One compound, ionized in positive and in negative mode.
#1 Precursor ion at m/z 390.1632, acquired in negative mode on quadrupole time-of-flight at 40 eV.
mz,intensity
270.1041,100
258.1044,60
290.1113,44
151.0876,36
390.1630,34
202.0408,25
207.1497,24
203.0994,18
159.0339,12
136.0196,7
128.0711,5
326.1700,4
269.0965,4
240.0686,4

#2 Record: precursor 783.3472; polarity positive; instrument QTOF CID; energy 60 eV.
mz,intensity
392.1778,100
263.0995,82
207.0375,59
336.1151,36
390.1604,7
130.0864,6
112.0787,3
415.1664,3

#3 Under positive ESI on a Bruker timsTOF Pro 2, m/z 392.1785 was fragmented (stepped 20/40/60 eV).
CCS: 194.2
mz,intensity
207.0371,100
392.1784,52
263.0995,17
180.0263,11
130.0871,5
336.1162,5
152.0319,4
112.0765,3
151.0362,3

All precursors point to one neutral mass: 391.1705 from 390.1632 as [M-H]-; 391.1700 from 783.3472 as [2M+H]+; 391.1712 from 392.1785 as [M+H]+.
Which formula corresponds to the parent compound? C20H23F2N3O3. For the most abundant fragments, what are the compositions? from the [M-H]- precursor, 290.1113 C15H14F2N3O-; 258.1044 C14H13FN3O-; 203.0994 C12H12FN2-; 151.0876 C8H11N2O-; 128.0711 C6H10NO2-. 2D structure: c1cc(F)cc(F)c1-c1nn(C(C)(C)C)cc1C(=O)N1CCC(C(=O)O)CC1.
